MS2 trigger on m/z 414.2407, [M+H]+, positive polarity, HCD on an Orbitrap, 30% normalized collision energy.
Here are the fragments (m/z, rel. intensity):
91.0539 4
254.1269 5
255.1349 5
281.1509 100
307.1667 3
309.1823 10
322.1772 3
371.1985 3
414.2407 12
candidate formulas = C22H36ClNO4 (+0.3 ppm), C24H27N7 (+1.5 ppm), C16H31N9O2S (+3.1 ppm); 34 CHNOPSFCl formulas within 5 ppm
formula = C24H27N7
fragments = 371.1985 C22H23N6+, 322.1772 C17H20N7+, 309.1823 C17H21N6+, 307.1667 C17H19N6+, 281.1509 C15H17N6+, 255.1349 C13H15N6+, 254.1269 C13H14N6+, 91.0539 C7H7+
diagnostic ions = 91.0539 = benzyl/tropylium
smiles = c1cc(C)ccc1Nc1nc(N2CCN(Cc3ccccc3)CC2)nc2c1cnn2C
